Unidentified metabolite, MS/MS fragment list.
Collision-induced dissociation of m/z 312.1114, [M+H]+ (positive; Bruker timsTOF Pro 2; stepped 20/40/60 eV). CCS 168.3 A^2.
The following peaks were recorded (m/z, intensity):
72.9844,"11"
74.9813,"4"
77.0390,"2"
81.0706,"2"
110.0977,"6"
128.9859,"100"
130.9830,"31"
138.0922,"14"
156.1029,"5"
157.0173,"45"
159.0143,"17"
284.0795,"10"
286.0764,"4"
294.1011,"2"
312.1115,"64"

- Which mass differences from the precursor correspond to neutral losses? C2H4 (ethylene) to 284.0795
- Which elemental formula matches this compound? C14H18ClN3O3
- Candidate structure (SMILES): CCn1ncc(Cl)c1C(=O)N1CC(C(=O)O)C(C2CC2)C1
